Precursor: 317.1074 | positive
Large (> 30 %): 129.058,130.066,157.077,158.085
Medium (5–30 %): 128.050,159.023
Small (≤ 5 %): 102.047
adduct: [M+H]+
candidate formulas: C10H11F3N8O (-2.1 ppm), C15H16N4O2S (+2.3 ppm), C12H20ClF3N2S (+4.2 ppm); 62 CHNOPSFCl formulas within 10 ppm
formula: C15H16N4O2S
fragments: 158.085 C10H10N2+; 157.077 C10H9N2+; 130.066 C9H8N+; 129.058 C9H7N+; 128.050 C9H6N+
rdbe: 10
groups: sulfonamide; benzene ring; pyridine; pyrazole
smiles: CCn1cc(S(=O)(=O)N(C)c2ccc3ccccc3n2)cn1
instrument: Bruker timsTOF Pro 2
collision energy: 40 eV
ccs: 169.8
